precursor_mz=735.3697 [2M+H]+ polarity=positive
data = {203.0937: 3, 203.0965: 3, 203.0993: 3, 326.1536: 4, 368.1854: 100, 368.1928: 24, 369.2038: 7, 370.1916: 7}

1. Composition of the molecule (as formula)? C20H22FN5O
2. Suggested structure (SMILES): CC(C)n1ncc2cc(NC(=O)NC3CC(c4ccc(F)cc4)C3)cnc21
3. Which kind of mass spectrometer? Bruker timsTOF Pro 2
4. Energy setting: 40 eV
5. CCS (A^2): 288.4
